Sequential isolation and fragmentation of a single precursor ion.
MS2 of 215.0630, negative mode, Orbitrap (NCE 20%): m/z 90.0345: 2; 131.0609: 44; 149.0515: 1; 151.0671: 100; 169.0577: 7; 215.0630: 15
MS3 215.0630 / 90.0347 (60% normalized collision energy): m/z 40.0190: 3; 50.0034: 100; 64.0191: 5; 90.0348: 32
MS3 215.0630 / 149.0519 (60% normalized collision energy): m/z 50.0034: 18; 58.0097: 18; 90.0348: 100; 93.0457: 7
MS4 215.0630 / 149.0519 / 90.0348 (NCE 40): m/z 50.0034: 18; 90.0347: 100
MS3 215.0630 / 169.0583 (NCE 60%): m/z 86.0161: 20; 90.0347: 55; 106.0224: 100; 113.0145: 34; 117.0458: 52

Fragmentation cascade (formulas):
C9H9F2N2O2-, minus C3H5F2NO2 gives C6H4N-
C9H9F2N2O2-, minus CH3FO2 gives C8H6FN2-, minus C2H2FN gives C6H4N-
C9H9F2N2O2-, minus CH2O2 gives C8H7F2N2-
- What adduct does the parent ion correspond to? [M-H]-
- Molecular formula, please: C9H10F2N2O2
- SMILES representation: O=C(O)Cn1nc(C(F)F)c2c1CCC2
